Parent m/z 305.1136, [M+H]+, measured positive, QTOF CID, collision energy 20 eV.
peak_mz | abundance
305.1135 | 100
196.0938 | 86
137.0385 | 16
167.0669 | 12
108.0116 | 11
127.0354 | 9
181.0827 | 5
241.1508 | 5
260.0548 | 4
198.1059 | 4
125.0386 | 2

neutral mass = 304.1057
formula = C13H18F2N2O2S
rdbe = 5
groups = sulfonamide; benzene ring; piperidine; aryl fluoride
smiles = CN(C)S(=O)(=O)N1CCCC(c2cc(F)ccc2F)C1
